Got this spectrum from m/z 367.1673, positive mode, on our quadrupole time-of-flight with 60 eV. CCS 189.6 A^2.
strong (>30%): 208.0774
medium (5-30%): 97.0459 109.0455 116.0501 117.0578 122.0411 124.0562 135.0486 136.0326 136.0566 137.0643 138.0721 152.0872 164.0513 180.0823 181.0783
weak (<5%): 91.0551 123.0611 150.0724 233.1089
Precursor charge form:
[M+H]+
Neutral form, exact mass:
366.1591
What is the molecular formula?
C18H23FN2O5
What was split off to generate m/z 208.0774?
C7H13NO3
Signature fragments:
109.0455 = fluorobenzyl
Can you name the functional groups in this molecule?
carboxylic acid, amide, aniline nitrogen, benzene ring, morpholine, aryl fluoride
2D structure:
O=C(O)CC1(NC(=O)c2ccc(N3CCOCC3)c(F)c2)CCOCC1
Known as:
2-{4-[3-fluoro-4-(morpholin-4-yl)benzamido]oxan-4-yl}acetic acid
